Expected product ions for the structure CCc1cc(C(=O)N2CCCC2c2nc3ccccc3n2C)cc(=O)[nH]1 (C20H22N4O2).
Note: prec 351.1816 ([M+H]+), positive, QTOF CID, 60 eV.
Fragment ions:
m/z|relative abundance|assignment
77.039|15|C6H5+
79.055|14|
94.066|10|C6H8N+
122.060|17|C7H8NO+
131.061|10|C8H7N2+
133.076|18|C8H9N2+
155.061|20|C10H7N2+
157.076|13|C10H9N2+
169.076|59|C11H9N2+
170.084|100|C11H10N2+
183.092|13|C12H11N2+
185.108|55|C12H13N2+
Ion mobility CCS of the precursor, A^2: 193.0
